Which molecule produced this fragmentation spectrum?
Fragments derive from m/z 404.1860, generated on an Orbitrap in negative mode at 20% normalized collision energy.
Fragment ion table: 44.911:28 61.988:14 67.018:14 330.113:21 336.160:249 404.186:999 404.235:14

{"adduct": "[M-H]-", "neutral_mass": "405.1940", "precursor_ion": "C25H26NO4-", "fragments": "336.160 C21H22NO3-", "formula": "C25H27NO4", "rdbe": "13", "groups": "ester, ketone, benzene ring, furan", "smiles": "o1cccc1C1C(C(=O)OCCCC)=C(C)NC2=C1C(=O)CC(c1ccccc1)C2"}
